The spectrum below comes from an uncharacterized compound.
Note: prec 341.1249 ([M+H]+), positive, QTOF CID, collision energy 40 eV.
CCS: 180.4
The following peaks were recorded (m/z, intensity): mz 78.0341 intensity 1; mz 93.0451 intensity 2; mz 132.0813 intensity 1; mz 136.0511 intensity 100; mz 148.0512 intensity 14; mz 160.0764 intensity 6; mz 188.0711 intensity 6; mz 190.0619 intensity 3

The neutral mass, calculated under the [M+H]+ assumption, is 341.1249 - 1.0073 = 340.1176 Da.
Candidate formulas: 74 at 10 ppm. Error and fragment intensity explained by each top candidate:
C10H16N10O2S -0.6 ppm, 100%
C17H16N4O4 +1.4 ppm, 100%
C14H17FN4O5 -2.0 ppm, 100%
C15H21N2O5P -3.5 ppm, 100%
Fragment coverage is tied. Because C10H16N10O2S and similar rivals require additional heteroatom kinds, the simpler C17H16N4O4 is chosen (+1.4 ppm; RDBE 12).
Diagnostic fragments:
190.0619 C9H8N3O2+, loss of C8H9NO2
188.0711 C11H10NO2+, loss of C6H7N3O2
160.0764 C10H10NO+, loss of C7H7N3O3
148.0512 C7H6N3O+, loss of C10H11NO3
136.0511 C6H6N3O+, loss of C11H11NO3
Parts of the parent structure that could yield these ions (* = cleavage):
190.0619 *C(=O)CCn1nc2ccccn2c1=O
188.0711 *CCC(=O)Nc1cccc(CC(*)=O)c1
160.0764 *CCC(=O)Nc1cccc(C*)c1
148.0512 *Cn1nc2ccccn2c1=O
Match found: C17H16N4O4 / c1(CC(=O)O)cccc(NC(=O)CCn2nc3ccccn3c2=O)c1
